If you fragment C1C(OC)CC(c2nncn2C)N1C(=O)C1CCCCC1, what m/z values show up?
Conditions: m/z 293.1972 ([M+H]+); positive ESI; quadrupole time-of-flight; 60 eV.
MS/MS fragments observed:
S (above 30% of base peak): 84.0569 [C3H6N3+]
M (5-30%): 100.0768 [C5H10NO+] 83.0864 [C6H11+] 68.0507 [C4H6N+]
CCS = 172.9
